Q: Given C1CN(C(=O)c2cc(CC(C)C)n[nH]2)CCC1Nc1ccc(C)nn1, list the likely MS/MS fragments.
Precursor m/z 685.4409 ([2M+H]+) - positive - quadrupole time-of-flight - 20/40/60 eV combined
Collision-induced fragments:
masses: [151.087, 193.146, 234.160, 260.151, 343.225]
heights: [8.0, 6.1, 3.8, 3.0, 100.0]
label: ["C8H11N2O+", "C10H17N4+", "C13H20N3O+", null, "C18H27N6O+"]
